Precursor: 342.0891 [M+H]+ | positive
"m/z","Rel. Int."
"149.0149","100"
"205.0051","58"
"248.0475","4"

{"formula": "C19H16ClNO3", "name": "5-(4-chlorophenyl)-N-(2-phenoxyethyl)furan-2-carboxamide", "smiles": "O=C(NCCOc1ccccc1)c1ccc(-c2ccc(Cl)cc2)o1", "instrument": "Orbitrap ID-X", "collision_energy": "60% (normalized)"}
